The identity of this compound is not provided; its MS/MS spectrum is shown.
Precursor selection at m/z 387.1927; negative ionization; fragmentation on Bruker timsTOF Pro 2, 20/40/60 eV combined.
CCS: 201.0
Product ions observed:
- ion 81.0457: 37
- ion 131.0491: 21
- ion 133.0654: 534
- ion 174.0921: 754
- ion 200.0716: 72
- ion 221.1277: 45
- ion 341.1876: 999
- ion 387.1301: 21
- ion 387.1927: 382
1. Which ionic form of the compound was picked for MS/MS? [M+HCOO]-
2. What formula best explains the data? C20H26N2O3
3. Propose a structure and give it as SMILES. Cc1c(C(C)NC(=O)NC2CCCC3OCCC23)oc2ccccc12
